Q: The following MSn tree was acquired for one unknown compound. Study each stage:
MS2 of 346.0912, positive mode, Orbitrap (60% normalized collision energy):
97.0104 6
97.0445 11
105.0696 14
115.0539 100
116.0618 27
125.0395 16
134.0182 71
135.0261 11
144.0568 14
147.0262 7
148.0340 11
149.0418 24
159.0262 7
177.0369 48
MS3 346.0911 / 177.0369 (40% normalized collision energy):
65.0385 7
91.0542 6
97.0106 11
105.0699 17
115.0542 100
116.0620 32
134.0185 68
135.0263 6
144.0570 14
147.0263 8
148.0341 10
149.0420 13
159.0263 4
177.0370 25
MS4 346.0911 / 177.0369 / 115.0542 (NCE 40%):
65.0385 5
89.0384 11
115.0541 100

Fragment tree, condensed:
C18H17FNO3S+, minus C8H8FNO2 gives C10H9OS+, minus CH2OS gives C9H7+
{"adduct": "[M+H]+", "formula": "C18H16FNO3S", "smiles": "O=C(COc1ccccc1F)NCCc1ccc(-c2ccoc2)s1"}
